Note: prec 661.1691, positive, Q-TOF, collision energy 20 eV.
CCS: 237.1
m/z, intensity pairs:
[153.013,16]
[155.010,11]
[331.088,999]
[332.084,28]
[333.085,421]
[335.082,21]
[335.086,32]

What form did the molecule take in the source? [2M+H]+. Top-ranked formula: C14H19ClN2O3S. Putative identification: 2-chloro-N-cyclopropyl-N-(2-methanesulfonamidoethyl)-4-methylbenzamide. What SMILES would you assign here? Cc1ccc(C(=O)N(CCNS(C)(=O)=O)C2CC2)c(Cl)c1.
